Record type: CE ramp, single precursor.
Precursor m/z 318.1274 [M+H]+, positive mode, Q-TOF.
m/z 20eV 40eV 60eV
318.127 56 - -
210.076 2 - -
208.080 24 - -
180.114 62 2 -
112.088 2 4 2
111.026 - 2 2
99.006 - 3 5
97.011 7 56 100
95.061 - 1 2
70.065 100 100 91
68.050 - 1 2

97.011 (C5H5S+) becomes the base peak at high energy, while 70.065 (C4H8N+) holds that role at low energy.
{"fragments": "208.080 C11H14NOS+; 180.114 C9H14N3O+; 97.011 C5H5S+; 70.065 C4H8N+", "formula": "C16H19N3O2S", "smiles": "O=C(CCc1cccs1)N1CCCC1c1noc(C2CC2)n1", "name": "1-[2-(5-cyclopropyl-1,2,4-oxadiazol-3-yl)pyrrolidin-1-yl]-3-(thiophen-2-yl)propan-1-one"}
